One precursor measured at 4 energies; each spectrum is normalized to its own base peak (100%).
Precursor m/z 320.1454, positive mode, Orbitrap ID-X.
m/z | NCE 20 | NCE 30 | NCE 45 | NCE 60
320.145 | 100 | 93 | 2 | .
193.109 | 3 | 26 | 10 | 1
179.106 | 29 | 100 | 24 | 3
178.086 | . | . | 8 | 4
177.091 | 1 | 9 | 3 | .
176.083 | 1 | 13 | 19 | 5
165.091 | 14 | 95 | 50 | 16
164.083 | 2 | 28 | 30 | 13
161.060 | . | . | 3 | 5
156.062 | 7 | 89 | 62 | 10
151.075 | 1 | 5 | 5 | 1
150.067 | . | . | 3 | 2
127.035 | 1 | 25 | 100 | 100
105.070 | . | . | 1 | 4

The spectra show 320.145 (C18H20F2NO2+) as the strongest signal at low energy, with 127.035 (C7H5F2+) taking its place at high energy.
{"adduct": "[M+H]+", "fragments": "193.109 C11H15NO2+; 179.106 C11H15O2+; 176.083 C11H12O2+; 165.091 C10H13O2+; 164.083 C10H12O2+; 156.062 C8H8F2N+; 127.035 C7H5F2+", "formula": "C18H19F2NO2", "smiles": "C(c1cc(F)cc(F)c1)N1CCc2cc(OC)c(OC)cc2C1"}
